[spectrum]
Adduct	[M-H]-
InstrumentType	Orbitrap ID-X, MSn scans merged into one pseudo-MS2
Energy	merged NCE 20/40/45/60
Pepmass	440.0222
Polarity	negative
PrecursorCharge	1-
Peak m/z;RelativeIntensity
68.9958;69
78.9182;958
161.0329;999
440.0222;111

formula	C18H15BrF3N3O2
fragments	161.0329 C6H4F3N2-, 78.9182 Br-, 68.9958 CF3-
groups	amide, lactam, benzene ring, pyridine, piperazine, trifluoromethyl, aryl bromide
smiles	O=C(Cc1ccccc1Br)N1CCN(c2ccnc(C(F)(F)F)c2)C(=O)C1
name	4-[2-(2-Bromophenyl)acetyl]-1-[2-(trifluoromethyl)pyridin-4-yl]piperazin-2-one
